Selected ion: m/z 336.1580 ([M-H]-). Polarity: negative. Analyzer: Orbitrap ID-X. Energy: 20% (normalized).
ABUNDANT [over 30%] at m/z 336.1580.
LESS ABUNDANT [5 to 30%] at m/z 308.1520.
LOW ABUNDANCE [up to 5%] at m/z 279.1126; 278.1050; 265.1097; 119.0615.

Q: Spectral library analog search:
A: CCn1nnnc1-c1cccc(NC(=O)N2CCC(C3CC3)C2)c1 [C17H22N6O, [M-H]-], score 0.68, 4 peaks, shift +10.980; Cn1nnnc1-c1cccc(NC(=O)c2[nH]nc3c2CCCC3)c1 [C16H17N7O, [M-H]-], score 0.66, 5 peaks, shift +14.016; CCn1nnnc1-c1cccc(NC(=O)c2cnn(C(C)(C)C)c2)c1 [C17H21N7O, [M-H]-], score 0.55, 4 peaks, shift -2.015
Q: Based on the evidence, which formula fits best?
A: C17H19N7O
Q: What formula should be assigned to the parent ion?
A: C17H18N7O-
Q: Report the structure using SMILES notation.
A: CCn1nnnc1-c1cccc(NC(=O)c2cnc3n2CCCC3)c1
